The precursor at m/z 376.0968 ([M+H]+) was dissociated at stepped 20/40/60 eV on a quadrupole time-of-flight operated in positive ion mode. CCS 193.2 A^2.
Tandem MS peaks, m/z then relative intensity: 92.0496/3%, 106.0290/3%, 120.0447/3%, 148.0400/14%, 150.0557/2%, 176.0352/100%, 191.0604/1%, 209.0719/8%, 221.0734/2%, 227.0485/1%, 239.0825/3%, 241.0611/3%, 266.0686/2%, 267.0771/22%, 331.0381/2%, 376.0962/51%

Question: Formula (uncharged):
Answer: C17H17N3O5S
Question: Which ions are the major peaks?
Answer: 267.0771 C15H11N2O3+; 209.0719 C13H9N2O+; 176.0352 C9H6NO3+; 148.0400 C8H6NO2+
Question: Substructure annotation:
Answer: amide, lactam, sulfonamide, benzene ring
Question: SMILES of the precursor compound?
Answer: CN(C)S(=O)(=O)c1cccc(NC(=O)c2ccc3c(c2)OCC(=O)N3)c1
